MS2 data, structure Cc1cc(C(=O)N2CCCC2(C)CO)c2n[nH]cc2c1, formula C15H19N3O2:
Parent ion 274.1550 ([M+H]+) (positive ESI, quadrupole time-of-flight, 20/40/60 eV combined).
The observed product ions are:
+++ above 30% of base peak: 159.057 [C9H7N2O+]
++ 5-30%: 104.050 [C7H6N+]	98.097 [C6H12N+]	131.061 [C8H7N2+]	77.039 [C6H5+]	256.145 [C15H18N3O+]
+ below 5%: 274.156 [C15H20N3O2+]
CCS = 163.7
